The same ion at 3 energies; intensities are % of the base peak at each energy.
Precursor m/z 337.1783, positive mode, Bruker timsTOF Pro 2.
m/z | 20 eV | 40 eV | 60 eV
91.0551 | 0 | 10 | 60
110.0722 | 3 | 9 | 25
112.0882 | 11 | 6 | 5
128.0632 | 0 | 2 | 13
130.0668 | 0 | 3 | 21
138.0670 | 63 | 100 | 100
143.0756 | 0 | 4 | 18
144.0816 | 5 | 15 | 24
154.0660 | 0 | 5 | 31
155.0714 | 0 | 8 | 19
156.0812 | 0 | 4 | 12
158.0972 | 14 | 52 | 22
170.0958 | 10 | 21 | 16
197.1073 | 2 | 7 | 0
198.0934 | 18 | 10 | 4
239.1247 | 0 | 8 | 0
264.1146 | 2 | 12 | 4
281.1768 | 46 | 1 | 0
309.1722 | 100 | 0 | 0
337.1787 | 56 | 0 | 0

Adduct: [M+H]+
Fragments: 138.0670 C6H8N3O+, 112.0882 C5H10N3+, 110.0722 C5H8N3+, 91.0551 C7H7+
Formula: C18H20N6O
Smiles: Cc1ccc(-n2nnc(C(=O)Nc3cc(C)nn3C)c2C2CC2)cc1
